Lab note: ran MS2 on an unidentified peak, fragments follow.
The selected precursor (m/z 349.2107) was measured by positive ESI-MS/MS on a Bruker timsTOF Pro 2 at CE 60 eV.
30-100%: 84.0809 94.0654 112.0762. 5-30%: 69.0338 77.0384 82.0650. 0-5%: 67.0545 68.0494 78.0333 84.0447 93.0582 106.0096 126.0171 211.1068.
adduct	[M+H]+
formula	C17H27F3N2O2
smiles	CC(C)C(C)N(CC(F)(F)F)C(=O)C1CCN(C(=O)C2CC2)CC1
